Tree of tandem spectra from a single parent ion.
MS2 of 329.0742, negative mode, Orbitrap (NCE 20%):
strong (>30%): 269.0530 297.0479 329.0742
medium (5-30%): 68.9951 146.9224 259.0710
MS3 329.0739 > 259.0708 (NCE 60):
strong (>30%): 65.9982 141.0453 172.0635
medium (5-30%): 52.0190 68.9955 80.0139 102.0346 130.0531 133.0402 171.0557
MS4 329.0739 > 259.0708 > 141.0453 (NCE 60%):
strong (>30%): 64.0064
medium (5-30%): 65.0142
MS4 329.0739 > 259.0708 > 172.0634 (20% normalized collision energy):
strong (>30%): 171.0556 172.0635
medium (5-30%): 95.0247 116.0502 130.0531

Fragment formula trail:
C14H12F3N2O4- -(C3H2O2)-> C11H10F3N2O2- -(C2H5F3O2)-> C9H5N2-
C14H12F3N2O4- -(C3H2O2)-> C11H10F3N2O2- -(CH2F3O)-> C10H8N2O-
What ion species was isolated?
[M-H]-
What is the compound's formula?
C14H13F3N2O4
Chemical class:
Organoheterocyclic compounds > Azoles > Pyrazoles
Output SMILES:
FC(F)(F)C(O)(C(=O)OC)c1c(C)[nH]n(-c2ccccc2)c1=O
